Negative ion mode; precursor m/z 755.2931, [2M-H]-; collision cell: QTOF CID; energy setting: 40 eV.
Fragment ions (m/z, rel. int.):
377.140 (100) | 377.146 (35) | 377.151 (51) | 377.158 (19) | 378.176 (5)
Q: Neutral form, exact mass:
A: 378.1503
Q: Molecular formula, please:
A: C18H20F2N4O3
